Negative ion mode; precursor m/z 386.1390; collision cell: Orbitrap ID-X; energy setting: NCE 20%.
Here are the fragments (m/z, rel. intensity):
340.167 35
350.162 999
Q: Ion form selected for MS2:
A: [M+Cl]-
Q: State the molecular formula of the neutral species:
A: C19H21N5O2
Q: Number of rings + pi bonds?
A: 12
Q: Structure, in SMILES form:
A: CC(O)(CCc1ccccc1)C(=O)NCc1nc(-c2ccccn2)n[nH]1
